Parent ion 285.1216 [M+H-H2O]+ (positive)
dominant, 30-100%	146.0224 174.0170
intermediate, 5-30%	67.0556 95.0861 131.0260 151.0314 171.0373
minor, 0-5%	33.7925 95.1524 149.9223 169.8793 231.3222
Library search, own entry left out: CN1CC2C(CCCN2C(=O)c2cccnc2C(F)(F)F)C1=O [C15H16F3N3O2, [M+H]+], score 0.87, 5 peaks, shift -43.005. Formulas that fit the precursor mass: C14H17F3N2O2 (+2.2 ppm), C9H18ClF3N6 (+5.1 ppm), C16H18N2O4 (-5.9 ppm), C9H18N8O2S (-8.1 ppm); 38 CHNOPSFCl formulas within 10 ppm. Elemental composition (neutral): C14H17F3N2O2. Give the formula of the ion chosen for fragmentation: C14H16F3N2O+. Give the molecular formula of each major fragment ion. 174.0170 C7H3F3NO+; 171.0373 C7H5F2N2O+; 151.0314 C7H4FN2O+; 146.0224 C6H3F3N+; 131.0260 C7H3N2O+; 95.0861 C7H11+; 67.0556 C5H7+. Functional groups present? amide, alcohol, pyridine, trifluoromethyl. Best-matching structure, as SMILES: O=C(NCC(O)C1CCCC1)c1cccnc1C(F)(F)F. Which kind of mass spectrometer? Bruker timsTOF Pro 2. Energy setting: 40 eV. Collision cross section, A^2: 164.1.
